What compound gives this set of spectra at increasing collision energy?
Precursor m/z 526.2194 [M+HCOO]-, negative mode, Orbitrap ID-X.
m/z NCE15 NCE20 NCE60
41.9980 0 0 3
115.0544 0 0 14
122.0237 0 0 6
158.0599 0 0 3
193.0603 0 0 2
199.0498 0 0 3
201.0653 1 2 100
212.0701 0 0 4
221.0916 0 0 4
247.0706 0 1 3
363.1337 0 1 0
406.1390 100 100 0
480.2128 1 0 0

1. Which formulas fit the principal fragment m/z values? 406.1390 C22H20N3O5-
2. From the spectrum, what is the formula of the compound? C26H31N3O6
3. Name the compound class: Organic acids and derivatives > Carboxylic acids and derivatives > Amino acids, peptides, and analogues
4. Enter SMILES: CC(NC(=O)C1Cc2ccccc2CN1C(=O)OC(C)(C)C)C(=O)Nc1ccc2c(c1)OCCO2
